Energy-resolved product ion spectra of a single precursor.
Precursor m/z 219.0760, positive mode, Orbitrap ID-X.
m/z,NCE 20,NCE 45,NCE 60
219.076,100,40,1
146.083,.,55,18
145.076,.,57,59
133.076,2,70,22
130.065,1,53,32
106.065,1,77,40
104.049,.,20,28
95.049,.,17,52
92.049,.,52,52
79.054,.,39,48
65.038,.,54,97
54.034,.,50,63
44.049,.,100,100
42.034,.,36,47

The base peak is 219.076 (C11H11N2O3+) when the collision energy is low and 44.049 (C2H6N+) when it is high.
{"adduct": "[M+H]+", "fragments": "146.083 C9H10N2+, 145.076 C9H9N2+, 133.076 C8H9N2+, 130.065 C9H8N+, 106.065 C7H8N+, 104.049 C7H6N+, 95.049 C6H7O+, 92.049 C6H6N+", "formula": "C11H10N2O3", "smiles": "CC1=NN(c2ccc(C(=O)O)cc2)C(=O)C1", "name": "4-(3-Methyl-5-oxo-4,5-dihydro-1H-pyrazol-1-yl)benzoic acid"}
